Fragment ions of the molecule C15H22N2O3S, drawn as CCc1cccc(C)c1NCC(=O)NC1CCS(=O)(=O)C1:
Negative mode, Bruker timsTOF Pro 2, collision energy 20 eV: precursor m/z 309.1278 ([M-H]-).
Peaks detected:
63.9636,3
78.9864,8
191.1189,76
217.1335,4
233.1291,9
245.1658,13
309.1283,100
